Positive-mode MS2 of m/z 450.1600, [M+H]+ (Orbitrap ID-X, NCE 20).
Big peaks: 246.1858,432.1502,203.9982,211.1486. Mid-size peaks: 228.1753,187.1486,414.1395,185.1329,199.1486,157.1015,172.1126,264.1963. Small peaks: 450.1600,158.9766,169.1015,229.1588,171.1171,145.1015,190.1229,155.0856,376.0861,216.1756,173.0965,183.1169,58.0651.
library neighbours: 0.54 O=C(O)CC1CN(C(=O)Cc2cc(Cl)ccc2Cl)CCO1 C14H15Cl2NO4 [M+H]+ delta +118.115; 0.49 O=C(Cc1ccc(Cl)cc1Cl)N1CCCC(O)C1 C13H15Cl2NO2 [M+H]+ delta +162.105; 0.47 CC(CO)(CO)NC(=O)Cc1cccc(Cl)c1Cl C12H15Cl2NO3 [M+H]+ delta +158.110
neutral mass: 449.1524
formula: C24H29Cl2NO3
fragments: 432.1502 C24H28Cl2NO2+; 246.1858 C16H24NO+; 203.9982 C8H8Cl2NO+
class: Organoheterocyclic compounds / Tetrahydroisoquinolines
name: Mevidalen
smiles: CC1c2cccc(CCC(C)(C)O)c2CC(CO)N1C(=O)Cc1c(Cl)cccc1Cl
